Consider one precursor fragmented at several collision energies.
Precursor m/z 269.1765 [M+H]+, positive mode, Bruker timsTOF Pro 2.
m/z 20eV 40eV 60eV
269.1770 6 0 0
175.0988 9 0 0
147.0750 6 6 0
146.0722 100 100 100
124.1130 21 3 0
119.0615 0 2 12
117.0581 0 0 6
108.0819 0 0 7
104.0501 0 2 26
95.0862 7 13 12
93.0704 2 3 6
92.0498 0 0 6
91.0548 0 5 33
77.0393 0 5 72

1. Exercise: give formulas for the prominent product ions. 146.0722 C8H8N3+; 124.1130 C8H14N+; 95.0862 C7H11+; 91.0548 C7H7+; 77.0393 C6H5+
2. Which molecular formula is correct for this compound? C16H20N4
3. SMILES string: c1(CNC2CCC23CCC3)nncn1-c1ccccc1
